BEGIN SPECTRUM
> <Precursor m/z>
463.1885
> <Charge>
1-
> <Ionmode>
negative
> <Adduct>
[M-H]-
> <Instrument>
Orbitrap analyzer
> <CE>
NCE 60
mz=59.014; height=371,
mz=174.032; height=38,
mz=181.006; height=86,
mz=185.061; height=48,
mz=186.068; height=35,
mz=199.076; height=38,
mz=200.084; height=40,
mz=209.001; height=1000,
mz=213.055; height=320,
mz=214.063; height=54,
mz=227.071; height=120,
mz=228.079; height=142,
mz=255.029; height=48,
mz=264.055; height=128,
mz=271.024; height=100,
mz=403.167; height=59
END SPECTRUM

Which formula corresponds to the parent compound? C25H33ClO6
Assigned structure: CC(=O)OC(CC1(C)C(C)CCC(=O)C1C)C(C)=CCc1c(O)c(Cl)c(C)c(C=O)c1O
Known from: Neonectria coccinea, Nectria selenosporii
